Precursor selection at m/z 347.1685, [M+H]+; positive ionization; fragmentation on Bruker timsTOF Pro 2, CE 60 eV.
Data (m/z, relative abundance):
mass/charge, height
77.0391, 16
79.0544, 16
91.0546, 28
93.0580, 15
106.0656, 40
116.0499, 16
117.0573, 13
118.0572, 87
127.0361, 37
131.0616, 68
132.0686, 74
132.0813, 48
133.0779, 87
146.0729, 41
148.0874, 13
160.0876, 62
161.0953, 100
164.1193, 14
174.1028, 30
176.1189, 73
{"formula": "C18H20F2N4O", "smiles": "CN(C)c1ccc(C2CCCN2C(=O)Cc2ccc(F)cc2F)nn1", "name": "2-(2,4-difluorophenyl)-1-{2-[6-(dimethylamino)pyridazin-3-yl]pyrrolidin-1-yl}ethan-1-one"}
